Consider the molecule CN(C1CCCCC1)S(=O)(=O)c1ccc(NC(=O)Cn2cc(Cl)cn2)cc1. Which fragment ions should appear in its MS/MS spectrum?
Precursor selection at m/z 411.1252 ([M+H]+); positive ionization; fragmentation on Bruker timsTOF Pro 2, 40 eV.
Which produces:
92.050=0.028 (C6H6N+)
104.051=0.179 (C7H6N+)
108.045=0.060
115.006=1.000 (C4H4ClN2+)
120.045=0.165 (C7H6NO+)
132.045=0.608 (C8H6NO+)
143.001=0.038 (C5H4ClN2O+)
156.012=0.074 (C6H6NO2S+)
199.054=0.026
199.074=0.027
206.048=0.087 (C10H9ClN3+)
207.034=0.023
234.044=0.689 (C11H9ClN3O+)
250.038=0.482
262.049=0.121
298.006=0.415
CCS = 202.3
